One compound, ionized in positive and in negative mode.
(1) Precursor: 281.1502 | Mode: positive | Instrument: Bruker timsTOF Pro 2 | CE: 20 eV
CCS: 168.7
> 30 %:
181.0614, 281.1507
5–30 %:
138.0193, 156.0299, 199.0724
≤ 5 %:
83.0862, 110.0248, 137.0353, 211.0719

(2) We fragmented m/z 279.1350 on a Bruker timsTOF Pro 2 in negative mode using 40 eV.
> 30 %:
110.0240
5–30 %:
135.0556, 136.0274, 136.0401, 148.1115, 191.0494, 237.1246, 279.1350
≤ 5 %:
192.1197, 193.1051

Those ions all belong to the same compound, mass 280.1429 from 281.1502 as [M+H]+; 280.1423 from 279.1350 as [M-H]-.
Question: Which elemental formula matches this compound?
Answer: C14H20N2O4
Question: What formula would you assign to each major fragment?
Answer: from the [M-H]- precursor, 237.1246 C12H17N2O3-, 136.0274 C6H4N2O2-, 135.0556 C7H7N2O-, 110.0240 C5H4NO2-
Question: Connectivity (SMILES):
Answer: CC(C)CC1COCCN1C(=O)c1cc(O)cc(O)n1
